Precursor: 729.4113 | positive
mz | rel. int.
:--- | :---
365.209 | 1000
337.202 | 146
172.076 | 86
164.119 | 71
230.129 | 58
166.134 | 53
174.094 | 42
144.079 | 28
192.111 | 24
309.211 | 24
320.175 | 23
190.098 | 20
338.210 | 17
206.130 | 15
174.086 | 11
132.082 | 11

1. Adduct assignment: [2M+H]+
2. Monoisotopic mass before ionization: 364.2012
3. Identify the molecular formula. C20H24N6O
4. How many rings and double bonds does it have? 12
5. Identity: 1-[5-methyl-1-(3-methylphenyl)-1H-1,2,3-triazole-4-carbonyl]-3-(3-methyl-1H-pyrazol-5-yl)piperidine
6. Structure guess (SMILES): Cc1cccc(-n2nnc(C(=O)N3CCCC(c4cc(C)n[nH]4)C3)c2C)c1
7. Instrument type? Bruker timsTOF Pro 2
8. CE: 40 eV
9. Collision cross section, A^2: 263.0
